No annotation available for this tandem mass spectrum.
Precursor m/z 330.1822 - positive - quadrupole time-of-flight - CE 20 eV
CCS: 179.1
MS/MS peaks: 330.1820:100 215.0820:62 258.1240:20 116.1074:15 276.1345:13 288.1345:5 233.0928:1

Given [M+H]+, one obtains M = 330.1822 - 1.0073 = 329.1749 Da.
Of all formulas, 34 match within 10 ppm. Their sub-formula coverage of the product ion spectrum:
C11H23N9OS +0.9 ppm, 100%
C18H23N3O3 +3.0 ppm, 100%
C10H27N5O5S +5.0 ppm, 100%
C13H24ClN7O +5.6 ppm, 100%
Fragment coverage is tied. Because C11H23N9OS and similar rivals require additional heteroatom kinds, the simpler C18H23N3O3 is chosen (+3.0 ppm; RDBE 9).
Here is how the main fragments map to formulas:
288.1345 C15H18N3O3+, loss of C3H6
276.1345 C14H18N3O3+, loss of C4H6
258.1240 C14H16N3O2+, loss of C4H8O
215.0820 C12H11N2O2+, loss of C6H13NO
116.1074 C6H14NO+, loss of C12H10N2O2
The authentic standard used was 1-(2-ethylphenyl)-3-(5-methyl-1,4-oxazepane-4-carbonyl)-1H-pyrazol-4-ol, C18H23N3O3, SMILES CCc1ccccc1-n1cc(O)c(C(=O)N2CCOCCC2C)n1.
The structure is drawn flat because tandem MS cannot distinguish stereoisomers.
